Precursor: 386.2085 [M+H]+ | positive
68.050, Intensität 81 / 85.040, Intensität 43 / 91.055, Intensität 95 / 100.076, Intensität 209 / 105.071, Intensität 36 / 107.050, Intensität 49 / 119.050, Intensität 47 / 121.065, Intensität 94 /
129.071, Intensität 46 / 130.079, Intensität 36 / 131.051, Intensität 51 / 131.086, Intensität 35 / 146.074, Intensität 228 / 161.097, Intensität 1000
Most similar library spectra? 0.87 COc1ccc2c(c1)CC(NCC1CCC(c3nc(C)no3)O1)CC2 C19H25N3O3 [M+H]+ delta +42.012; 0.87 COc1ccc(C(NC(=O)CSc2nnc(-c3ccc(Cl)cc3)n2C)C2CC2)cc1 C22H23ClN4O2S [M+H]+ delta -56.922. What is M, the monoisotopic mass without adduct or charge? 385.2002. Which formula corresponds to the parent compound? C21H27N3O4. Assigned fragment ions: 161.097 C11H13O+, 146.074 C8H8N3+, 100.076 C5H10NO+. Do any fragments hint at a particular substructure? 91.055 = benzyl/tropylium. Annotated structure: COc1ccc2c(c1)CCCC2CC(=O)N1CC(OC)CC1c1nnc(C)o1. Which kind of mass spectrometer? Bruker timsTOF Pro 2. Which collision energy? 60 eV. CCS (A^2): 183.7.
